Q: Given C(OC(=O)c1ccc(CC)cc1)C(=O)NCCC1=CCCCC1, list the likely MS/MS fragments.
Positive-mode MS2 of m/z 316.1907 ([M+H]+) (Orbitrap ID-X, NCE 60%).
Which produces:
Tall [over 30%]	133.065 [C9H9O+]
Medium [5 to 30%]	123.081 [C8H11O+],105.070 [C8H9+],103.054 [C8H7+],79.054 [C6H7+]
Short [up to 5%]	67.054 [C5H7+]
